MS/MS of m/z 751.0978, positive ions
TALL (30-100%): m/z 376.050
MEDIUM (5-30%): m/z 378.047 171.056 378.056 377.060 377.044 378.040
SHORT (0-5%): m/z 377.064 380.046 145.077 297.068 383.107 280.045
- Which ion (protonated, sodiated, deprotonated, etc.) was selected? [2M+H]+
- Monoisotopic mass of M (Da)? 375.0444
- Neutral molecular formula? C17H14ClN3O3S
- What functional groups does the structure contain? amide; sulfone; benzene ring; pyrazole; aryl chloride
- Report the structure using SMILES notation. CS(=O)(=O)c1cc(NC(=O)c2cnn(-c3ccccc3)c2)ccc1Cl
- Instrument: Bruker timsTOF Pro 2
- Energy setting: stepped 20/40/60 eV
